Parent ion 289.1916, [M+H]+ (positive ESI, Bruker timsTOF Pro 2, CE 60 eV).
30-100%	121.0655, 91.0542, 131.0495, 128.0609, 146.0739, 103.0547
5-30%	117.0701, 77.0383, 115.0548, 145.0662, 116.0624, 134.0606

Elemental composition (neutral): C17H24N2O2
In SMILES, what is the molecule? COc1ccc(C(NC(=O)NC2(C)CCC2)C2CC2)cc1
